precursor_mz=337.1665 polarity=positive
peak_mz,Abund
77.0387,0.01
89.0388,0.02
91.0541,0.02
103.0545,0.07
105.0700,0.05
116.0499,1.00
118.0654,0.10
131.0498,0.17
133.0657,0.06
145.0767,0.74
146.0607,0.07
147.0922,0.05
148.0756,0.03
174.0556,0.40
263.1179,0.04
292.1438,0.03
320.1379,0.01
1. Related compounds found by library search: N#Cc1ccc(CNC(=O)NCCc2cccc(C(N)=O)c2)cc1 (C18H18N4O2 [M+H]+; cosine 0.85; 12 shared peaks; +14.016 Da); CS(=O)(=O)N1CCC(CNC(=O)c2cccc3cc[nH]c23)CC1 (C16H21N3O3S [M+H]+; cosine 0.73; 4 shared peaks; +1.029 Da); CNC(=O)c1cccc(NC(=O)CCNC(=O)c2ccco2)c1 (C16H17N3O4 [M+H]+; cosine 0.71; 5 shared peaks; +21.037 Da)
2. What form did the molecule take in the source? [M+H]+
3. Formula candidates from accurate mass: C10H22FN8O2P (+1.4 ppm), C19H20N4O2 (+1.8 ppm), C15H28O6S (-4.3 ppm); 44 CHNOPSFCl formulas within 10 ppm
4. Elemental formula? C19H20N4O2
5. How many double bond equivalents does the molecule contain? 12
6. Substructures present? amide; nitrile; urea; benzene ring
7. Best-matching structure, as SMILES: CN(Cc1cccc(C#N)c1)C(=O)NCCc1cccc(C(N)=O)c1
8. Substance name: 3-[2-({[(3-cyanophenyl)methyl](methyl)carbamoyl}amino)ethyl]benzamide
9. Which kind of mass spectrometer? Bruker timsTOF Pro 2
10. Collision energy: 40 eV
11. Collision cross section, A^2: 172.1
